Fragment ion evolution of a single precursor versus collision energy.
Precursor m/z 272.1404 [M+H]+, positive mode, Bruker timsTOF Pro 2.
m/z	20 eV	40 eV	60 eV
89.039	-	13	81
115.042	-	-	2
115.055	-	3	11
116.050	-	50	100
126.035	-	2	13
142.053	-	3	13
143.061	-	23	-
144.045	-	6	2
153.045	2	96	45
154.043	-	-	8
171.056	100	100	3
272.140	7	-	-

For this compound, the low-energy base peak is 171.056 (C10H7N2O+) and the high-energy base peak is 116.050 (C8H6N+).
Q: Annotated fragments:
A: 171.056 C10H7N2O+, 153.045 C10H5N2+, 143.061 C9H7N2+, 142.053 C9H6N2+, 126.035 C9H4N+, 116.050 C8H6N+, 89.039 C7H5+
Q: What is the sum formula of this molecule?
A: C15H17N3O2
Q: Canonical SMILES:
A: O=C(NCC1CCCO1)c1ccccc1-c1cn[nH]c1
Q: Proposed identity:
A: N-[(oxolan-2-yl)methyl]-2-(1H-pyrazol-4-yl)benzamide
